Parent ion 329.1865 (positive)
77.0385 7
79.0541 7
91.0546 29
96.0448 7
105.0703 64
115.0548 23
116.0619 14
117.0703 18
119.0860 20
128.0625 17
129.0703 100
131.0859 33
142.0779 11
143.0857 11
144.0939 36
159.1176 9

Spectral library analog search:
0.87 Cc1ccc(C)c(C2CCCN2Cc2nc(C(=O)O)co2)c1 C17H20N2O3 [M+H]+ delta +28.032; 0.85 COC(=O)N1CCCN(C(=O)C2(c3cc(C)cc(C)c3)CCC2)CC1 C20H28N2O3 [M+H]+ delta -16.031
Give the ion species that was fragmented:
[M+H]+
Neutral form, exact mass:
328.1787
Which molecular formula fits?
C19H24N2O3
Major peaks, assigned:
144.0939 C11H12+, 129.0703 C10H9+, 105.0703 C8H9+
Any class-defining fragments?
91.0546 = benzyl/tropylium
rdbe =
9
Proposed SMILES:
Cc1ccc2c(c1)CN(C(=O)COCc1cc(C)on1)C(C)(C)C2
MS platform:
Bruker timsTOF Pro 2
CE:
60 eV
CCS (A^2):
181.6
